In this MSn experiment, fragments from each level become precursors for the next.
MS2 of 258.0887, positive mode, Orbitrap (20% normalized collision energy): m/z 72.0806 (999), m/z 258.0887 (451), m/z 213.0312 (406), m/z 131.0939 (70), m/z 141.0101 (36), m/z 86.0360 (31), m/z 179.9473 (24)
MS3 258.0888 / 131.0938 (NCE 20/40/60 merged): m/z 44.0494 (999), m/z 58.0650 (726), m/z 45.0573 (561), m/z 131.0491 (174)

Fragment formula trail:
C12H17ClNO3+, minus C6H4ClO gives C6H13NO2+
1. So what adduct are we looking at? [M+H]+
2. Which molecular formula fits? C12H16ClNO3
3. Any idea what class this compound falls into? Phenoxyacetic acid derivatives
4. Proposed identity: meclofenoxate
5. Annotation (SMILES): CN(C)CCOC(=O)COc1ccc(Cl)cc1
